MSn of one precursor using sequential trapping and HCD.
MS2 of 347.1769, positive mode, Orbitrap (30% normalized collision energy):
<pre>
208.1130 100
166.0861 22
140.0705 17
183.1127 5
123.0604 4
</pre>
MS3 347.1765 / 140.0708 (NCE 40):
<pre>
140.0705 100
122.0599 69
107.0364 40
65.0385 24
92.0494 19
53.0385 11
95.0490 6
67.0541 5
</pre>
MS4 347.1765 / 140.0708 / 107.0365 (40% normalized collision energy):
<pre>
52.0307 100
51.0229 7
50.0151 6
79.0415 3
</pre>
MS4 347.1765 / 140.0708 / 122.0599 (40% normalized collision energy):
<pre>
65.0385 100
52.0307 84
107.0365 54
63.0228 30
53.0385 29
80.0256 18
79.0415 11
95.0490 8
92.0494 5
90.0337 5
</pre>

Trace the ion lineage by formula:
C19H24FN2O3+, minus C12H14FNO gives C7H10NO2+, minus CH5O gives C6H5NO+
C19H24FN2O3+, minus C12H14FNO gives C7H10NO2+, minus H2O gives C7H8NO+
adduct	[M+H]+
formula	C19H23FN2O3
smiles	COc1cc(C)n(CCNC(=O)CCc2ccc(F)c(C)c2)c(=O)c1
